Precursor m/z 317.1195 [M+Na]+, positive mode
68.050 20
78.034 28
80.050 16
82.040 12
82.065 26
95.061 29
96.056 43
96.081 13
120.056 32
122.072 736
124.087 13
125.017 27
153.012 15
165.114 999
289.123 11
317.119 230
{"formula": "C14H19FN4S", "precursor_ion": "C14H19FN4NaS+", "fragments": "165.114 C8H13N4+; 122.072 C6H8N3+; 96.056 C4H6N3+", "smiles": "FC1CC(CNCc2ncc[nH]2)N(Cc2cccs2)C1", "name": "{[(2S,4S)-4-fluoro-1-[(thiophen-2-yl)methyl]pyrrolidin-2-yl]methyl}[(1H-imidazol-2-yl)methyl]amine", "instrument": "Bruker timsTOF Pro 2", "collision_energy": "stepped 20/40/60 eV", "ccs": "176.0"}
